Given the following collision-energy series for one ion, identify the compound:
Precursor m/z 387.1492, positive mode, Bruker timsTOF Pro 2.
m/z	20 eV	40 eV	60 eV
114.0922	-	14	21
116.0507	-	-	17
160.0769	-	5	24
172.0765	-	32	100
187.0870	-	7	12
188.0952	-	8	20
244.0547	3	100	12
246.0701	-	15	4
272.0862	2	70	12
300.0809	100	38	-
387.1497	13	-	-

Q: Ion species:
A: [M+H]+
Q: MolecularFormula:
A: C19H22N4O3S
Q: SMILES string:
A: COc1ccc2c(C)cc3nnc(SC(C)C(=O)N4CCOCC4)n3c2c1
